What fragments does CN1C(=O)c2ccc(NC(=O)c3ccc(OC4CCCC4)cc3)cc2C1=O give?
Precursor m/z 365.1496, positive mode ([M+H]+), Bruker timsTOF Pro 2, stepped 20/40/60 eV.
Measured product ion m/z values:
121.0293 ... 100.0%
297.0884 ... 58.1%
365.1510 ... 55.6%
93.0340 ... 12.9%
189.0919 ... 5.3%
120.0451 ... 2.8%
Ion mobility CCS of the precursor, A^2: 200.4
